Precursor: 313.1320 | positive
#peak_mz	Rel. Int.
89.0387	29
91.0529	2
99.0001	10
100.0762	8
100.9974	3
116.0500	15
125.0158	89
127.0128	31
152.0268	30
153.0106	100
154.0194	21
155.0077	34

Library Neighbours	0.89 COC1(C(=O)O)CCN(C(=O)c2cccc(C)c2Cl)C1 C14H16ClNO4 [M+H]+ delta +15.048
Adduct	[M+H]+
Formula	C15H21ClN2O3
Diagnostic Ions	125.0158 = chlorobenzyl; 100.0762 = methylene-morpholinium
Rdbe	6
Smiles	Cc1ccc(C(=O)NC(CO)CN2CCOCC2)c(Cl)c1
Instrument	Bruker timsTOF Pro 2
Collision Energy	60 eV
Ccs	171.8
